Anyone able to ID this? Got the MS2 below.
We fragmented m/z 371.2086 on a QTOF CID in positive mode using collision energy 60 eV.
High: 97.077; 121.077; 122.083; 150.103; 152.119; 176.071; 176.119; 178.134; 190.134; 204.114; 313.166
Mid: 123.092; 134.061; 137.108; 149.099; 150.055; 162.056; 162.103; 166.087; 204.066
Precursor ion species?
[M+H]+
Mass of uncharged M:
370.2005
What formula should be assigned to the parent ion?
C20H27N4O3+
List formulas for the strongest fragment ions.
313.166 C17H21N4O2+, 204.114 C11H14N3O+, 190.134 C11H16N3+, 178.134 C10H16N3+, 176.119 C10H14N3+, 152.119 C8H14N3+, 150.103 C8H12N3+, 121.077 C7H9N2+
Ion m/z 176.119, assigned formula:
C10H14N3+
Determine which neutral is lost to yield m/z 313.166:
C3H6O
Formula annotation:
C20H26N4O3
RDBE:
10
Identify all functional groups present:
lactam, methoxy, aniline nitrogen, benzene ring, pyrimidine
Q: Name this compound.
1-(3,5-dimethoxyphenyl)-3-[(2-ethyl-6-methylpyrimidin-4-yl)(methyl)amino]pyrrolidin-2-one
Proposed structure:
CCc1nc(C)cc(N(C)C2CCN(c3cc(OC)cc(OC)c3)C2=O)n1
